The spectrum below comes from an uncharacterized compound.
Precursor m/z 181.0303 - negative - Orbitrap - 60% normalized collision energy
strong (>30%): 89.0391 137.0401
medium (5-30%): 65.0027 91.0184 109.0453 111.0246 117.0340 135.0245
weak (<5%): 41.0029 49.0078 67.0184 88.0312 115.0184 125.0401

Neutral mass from [M-H]-: 181.0303 + 1.0073 = 182.0376 Da.
Candidates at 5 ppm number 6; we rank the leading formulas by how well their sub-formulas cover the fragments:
C9H7FO3 -1.9 ppm, 100%
C12H6O2 +4.4 ppm, 58%
C4H8ClFN4O +2.8 ppm, 54%
C7H9F3S -0.7 ppm, 3%
C5H6N6S +0.6 ppm, 1%
m/z 109.0453 fits C7H6F- from C9H7FO3 but has no sub-formula in C12H6O2.
Top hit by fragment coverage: C9H7FO3 [-1.9 ppm, RDBE 6]
Main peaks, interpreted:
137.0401 C8H6FO-, loss of carbon dioxide (CO2)
135.0245 C8H4FO-, loss of formic acid (or H2O + CO) (CH2O2)
117.0340 C8H5O-, loss of CHFO2
111.0246 C6H4FO-, loss of C3H2O2
89.0391 C7H5-, loss of C2HFO3
Hence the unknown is O=C(O)C1Cc2cccc(F)c2O1, corresponding to C9H7FO3.
